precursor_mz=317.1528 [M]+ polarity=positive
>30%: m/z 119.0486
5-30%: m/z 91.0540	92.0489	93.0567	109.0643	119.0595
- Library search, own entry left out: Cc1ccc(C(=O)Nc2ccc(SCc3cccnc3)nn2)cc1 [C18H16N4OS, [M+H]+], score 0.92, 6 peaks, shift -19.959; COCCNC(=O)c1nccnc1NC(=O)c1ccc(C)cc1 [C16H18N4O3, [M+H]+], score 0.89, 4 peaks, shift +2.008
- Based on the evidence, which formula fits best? C20H19N3O
- Write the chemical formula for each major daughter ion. 119.0486 C8H7O+; 93.0567 C6H7N+; 92.0489 C6H6N+; 91.0540 C7H7+
- Substructure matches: amide, aniline nitrogen, benzene ring, pyridine
- Which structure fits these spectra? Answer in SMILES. C(Nc1ccc(NC(=O)c2cccc(C)c2)cc1)c1cccnc1
- Which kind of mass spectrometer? Orbitrap ID-X
- Collision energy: NCE 60
